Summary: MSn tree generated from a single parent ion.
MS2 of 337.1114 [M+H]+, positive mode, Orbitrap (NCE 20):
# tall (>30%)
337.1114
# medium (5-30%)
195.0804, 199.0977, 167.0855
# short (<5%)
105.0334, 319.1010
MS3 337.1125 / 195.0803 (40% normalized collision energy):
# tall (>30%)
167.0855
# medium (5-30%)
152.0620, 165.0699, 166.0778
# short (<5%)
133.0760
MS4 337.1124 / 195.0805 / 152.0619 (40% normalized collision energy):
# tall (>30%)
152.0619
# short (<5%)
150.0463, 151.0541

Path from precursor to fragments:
C18H17N4OS+, minus C4H6N4S gives C14H11O+, minus C2H3O gives C12H8+
Suggest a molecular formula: C18H16N4OS. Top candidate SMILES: Nc1cc(N)nc(SC(C(=O)c2ccccc2)c2ccccc2)n1.
